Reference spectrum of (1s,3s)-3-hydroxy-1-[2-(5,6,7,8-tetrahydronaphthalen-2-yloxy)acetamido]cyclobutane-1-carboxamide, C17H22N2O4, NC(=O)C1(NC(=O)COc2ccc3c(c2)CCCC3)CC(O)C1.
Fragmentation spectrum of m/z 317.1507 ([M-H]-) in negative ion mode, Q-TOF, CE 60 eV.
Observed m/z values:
strong [above 30% of base peak]	146.0973 [C10H12N-]	147.0816 [C10H11O-]
medium [5-30%]	119.0489 [C8H7O-]
CCS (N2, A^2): 188.9
